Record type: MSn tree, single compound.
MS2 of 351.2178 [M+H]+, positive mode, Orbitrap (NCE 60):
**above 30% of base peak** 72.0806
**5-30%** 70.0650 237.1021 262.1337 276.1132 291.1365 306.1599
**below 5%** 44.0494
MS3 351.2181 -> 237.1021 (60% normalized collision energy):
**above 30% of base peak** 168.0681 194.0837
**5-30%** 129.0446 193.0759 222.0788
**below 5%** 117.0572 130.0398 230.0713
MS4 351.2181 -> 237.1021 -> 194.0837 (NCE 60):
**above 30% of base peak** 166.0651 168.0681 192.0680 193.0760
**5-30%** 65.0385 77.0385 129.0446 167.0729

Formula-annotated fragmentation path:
C21H27N4O+ -(C6H14N2)-> C15H13N2O+ -(C2H3O)-> C13H10N2+
Based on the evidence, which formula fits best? C21H26N4O
Identify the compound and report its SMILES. CCN(CCN(C)C)c1nc(-c2ccc(OC)cc2)nc2ccccc12
Structure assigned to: N-[2-(DIMETHYLAMINO)ETHYL]-N-ETHYL-2-(4-METHOXYPHENYL)QUINAZOLIN-4-AMINE
